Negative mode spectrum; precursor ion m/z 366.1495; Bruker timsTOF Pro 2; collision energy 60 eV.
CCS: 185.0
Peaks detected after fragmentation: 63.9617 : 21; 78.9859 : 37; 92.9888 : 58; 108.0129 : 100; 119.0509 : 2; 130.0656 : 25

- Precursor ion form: [M-H]-
- formula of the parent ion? C17H24N3O4S-
- m/z 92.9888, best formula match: CH3NO2S-
- Determine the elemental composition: C17H25N3O4S
- Structural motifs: amide, sulfonamide, benzene ring, piperidine
- Resolved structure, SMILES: Cc1ccc(C(=O)NCC(=O)N2CCC(N(C)S(C)(=O)=O)CC2)cc1
- What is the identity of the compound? 4-methyl-N-{2-[4-(N-methylmethanesulfonamido)piperidin-1-yl]-2-oxoethyl}benzamide
